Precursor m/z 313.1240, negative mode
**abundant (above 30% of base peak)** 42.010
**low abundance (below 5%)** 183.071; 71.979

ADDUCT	[M-H]-
CANDIDATE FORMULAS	C15H18N6S (-0.3 ppm), C13H20FN4O2P (+1.5 ppm), C14H22F4OS (-4.7 ppm); 24 CHNOPSFCl formulas within 5 ppm
FORMULA	C15H18N6S
SMILES	c1ccc2[nH]c(CSc3nnnn3C3CCCCC3)nc2c1
INSTRUMENT	Orbitrap ID-X
COLLISION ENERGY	60% (normalized)
